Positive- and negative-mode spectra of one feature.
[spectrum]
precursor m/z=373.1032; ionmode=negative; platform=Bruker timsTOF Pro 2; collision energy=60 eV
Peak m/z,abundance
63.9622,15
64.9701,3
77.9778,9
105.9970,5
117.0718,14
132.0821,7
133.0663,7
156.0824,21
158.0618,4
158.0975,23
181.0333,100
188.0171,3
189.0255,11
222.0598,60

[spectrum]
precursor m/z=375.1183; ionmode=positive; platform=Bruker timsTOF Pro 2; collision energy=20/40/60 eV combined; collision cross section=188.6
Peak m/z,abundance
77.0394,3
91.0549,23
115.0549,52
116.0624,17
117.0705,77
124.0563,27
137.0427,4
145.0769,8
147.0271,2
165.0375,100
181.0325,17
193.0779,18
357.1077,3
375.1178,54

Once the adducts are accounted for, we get 374.1105 from 373.1032 as [M-H]-, 374.1110 from 375.1183 as [M+H]+.
formula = C19H19FN2O3S
fragments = from the [M-H]- precursor, 222.0598 C11H12NO2S-; 189.0255 C10H7NOS-; 181.0333 C9H9O2S-; 77.9778 CH2O2S-; 63.9622 O2S-
smiles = O=C1C(NS(=O)(=O)c2ccc3c(c2)CCC3)CCN1c1ccccc1F
name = N-[1-(2-fluorophenyl)-2-oxopyrrolidin-3-yl]-2,3-dihydro-1H-indene-5-sulfonamide
